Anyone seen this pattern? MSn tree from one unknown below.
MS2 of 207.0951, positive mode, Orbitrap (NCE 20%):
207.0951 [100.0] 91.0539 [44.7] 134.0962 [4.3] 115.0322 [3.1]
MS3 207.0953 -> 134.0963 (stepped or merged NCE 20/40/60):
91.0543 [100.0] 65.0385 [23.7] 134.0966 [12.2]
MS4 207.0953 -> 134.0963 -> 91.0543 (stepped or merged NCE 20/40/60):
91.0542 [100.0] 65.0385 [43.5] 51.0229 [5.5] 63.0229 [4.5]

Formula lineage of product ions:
C11H15N2S+ -(C2H3NS)-> C9H12N+ -(C2H5N)-> C7H7+
Which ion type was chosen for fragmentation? [M+H]+
Q: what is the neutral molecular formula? C11H14N2S
Proposed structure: CSC1=NCCN1Cc1ccccc1
